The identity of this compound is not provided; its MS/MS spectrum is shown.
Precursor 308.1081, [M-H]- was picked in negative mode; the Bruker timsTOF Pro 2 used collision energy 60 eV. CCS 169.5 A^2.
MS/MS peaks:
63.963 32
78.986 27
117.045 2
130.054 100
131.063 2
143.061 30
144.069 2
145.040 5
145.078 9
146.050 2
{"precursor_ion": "C14H18N3O3S-", "formula": "C14H19N3O3S", "rdbe": "7", "groups": "amide; benzene ring; imidazole", "smiles": "CC(C)NC(=O)Cn1c(CS(C)(=O)=O)nc2ccccc21"}
